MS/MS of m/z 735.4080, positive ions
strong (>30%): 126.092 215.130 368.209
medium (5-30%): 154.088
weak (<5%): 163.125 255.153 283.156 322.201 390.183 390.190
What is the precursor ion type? [2M+H]+
Molecular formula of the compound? C20H25N5O2
For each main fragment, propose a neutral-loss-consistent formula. 368.209 C20H26N5O2+; 215.130 C12H15N4+; 126.092 C7H12NO+
Compound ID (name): 1-(1-{3-benzyl-5H,6H,7H,8H-[1,2,4]triazolo[4,3-a]pyrazin-7-yl}-1-oxobutan-2-yl)pyrrolidin-2-one
Identify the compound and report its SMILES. c1cccc(Cc2nnc3n2CCN(C(=O)C(CC)N2CCCC2=O)C3)c1
Instrument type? Bruker timsTOF Pro 2
Which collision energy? 60 eV
CCS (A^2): 266.7
